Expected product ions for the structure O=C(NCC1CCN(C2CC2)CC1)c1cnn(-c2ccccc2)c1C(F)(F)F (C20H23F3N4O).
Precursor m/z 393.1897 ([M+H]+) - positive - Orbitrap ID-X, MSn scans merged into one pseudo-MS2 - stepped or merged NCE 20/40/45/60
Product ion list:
5–30 %: 41.0386 [C3H5+] / 77.0385 [C6H5+] / 95.0491 [C6H7O+] / 124.0182 [C9H2N+] / 136.1120 [C9H14N+] / 164.0307 / 172.0307 / 189.0459. > 30 %: 138.1277 [C9H16N+] / 191.0415 [C10H5F2N2+] / 219.0366 [C11H5F2N2O+] / 239.0427 [C11H6F3N2O+].
